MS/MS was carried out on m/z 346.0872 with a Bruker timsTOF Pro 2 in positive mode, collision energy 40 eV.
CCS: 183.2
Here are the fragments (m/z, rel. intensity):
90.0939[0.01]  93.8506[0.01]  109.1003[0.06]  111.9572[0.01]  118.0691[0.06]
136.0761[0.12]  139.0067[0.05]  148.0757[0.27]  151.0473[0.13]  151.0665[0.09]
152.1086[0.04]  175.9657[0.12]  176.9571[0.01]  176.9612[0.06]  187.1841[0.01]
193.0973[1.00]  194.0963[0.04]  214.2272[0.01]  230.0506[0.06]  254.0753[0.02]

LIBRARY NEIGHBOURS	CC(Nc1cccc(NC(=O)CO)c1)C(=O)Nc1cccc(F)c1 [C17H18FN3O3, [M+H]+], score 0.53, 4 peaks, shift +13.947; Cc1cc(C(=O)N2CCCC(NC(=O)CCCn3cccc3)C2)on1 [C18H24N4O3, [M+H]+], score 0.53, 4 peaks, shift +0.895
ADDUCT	[M+H]+
NEUTRAL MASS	345.0802
FORMULA	C15H20ClNO4S
FRAGMENTS	151.0665 C5H13NO2S+, 151.0473 C8H9NS+, 136.0761 C8H10NO+, 118.0691 C5H12NS+, 109.1003 C8H13+
SMILES	O=C(O)CCCC1CCCCN1S(=O)(=O)c1ccc(Cl)cc1
